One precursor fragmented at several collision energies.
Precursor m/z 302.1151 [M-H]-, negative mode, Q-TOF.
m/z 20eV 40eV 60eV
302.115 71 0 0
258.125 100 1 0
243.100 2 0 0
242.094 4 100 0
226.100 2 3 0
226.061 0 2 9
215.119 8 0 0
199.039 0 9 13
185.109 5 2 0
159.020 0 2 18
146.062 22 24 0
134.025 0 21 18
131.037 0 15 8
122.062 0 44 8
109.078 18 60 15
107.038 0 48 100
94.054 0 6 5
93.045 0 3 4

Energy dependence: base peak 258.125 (C14H16N3O2-) at low CE -> 107.038 (C6H5NO-) at high CE.
- Give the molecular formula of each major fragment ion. 258.125 C14H16N3O2-, 242.094 C13H12N3O2-, 134.025 C7H4NO2-, 131.037 C8H5NO-, 122.062 C7H8NO-, 109.078 C6H9N2-, 107.038 C6H5NO-
- Give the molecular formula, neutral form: C15H17N3O4
- Inferred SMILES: COc1cc(NC(=O)c2cc(C(C)C)[nH]n2)ccc1C(=O)O
